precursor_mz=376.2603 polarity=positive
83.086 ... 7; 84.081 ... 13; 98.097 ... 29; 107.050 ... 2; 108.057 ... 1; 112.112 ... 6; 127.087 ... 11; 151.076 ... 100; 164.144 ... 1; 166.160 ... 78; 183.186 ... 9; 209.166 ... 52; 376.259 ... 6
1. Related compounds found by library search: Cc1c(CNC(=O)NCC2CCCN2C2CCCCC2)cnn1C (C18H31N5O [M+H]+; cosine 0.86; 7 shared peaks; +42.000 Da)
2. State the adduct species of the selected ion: [M+H]+
3. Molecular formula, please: C21H33N3O3
4. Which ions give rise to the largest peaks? 209.166 C12H21N2O+; 166.160 C11H20N+; 151.076 C9H11O2+; 98.097 C6H12N+; 84.081 C5H10N+
5. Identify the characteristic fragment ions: 107.050 = hydroxybenzyl; 84.081 = tetrahydropyridinium (piperidine type)
6. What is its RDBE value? 7
7. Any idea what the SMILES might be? COc1ccc(CNC(=O)NC2CCN(CC3CCCC3)CC2)cc1OC
8. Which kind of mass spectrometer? Bruker timsTOF Pro 2
9. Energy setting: 40 eV
10. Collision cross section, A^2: 196.4
